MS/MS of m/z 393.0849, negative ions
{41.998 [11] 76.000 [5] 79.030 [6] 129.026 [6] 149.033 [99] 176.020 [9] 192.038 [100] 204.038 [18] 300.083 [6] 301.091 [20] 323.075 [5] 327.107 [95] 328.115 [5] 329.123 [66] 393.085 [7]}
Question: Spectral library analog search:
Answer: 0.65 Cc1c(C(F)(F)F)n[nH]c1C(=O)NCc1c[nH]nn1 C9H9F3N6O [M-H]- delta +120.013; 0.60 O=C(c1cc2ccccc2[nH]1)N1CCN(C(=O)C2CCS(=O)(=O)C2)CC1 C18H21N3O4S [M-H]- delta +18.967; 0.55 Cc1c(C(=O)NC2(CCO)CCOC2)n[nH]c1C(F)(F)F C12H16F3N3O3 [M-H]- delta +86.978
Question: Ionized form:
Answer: [M-H]-
Question: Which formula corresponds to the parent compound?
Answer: C14H17F3N4O4S
Question: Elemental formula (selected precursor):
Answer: C14H16F3N4O4S-
Question: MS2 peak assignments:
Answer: 327.107 C14H14F3N4O2-; 192.038 C9H4F2N3-; 149.033 C5H4F3N2-
Question: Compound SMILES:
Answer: C1(C(=O)NC)CCS(=O)(=O)C12CN(C(=O)c1n[nH]c(C(F)(F)F)c1C)C2
Question: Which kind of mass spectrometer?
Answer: Orbitrap ID-X
Question: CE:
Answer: NCE 30%
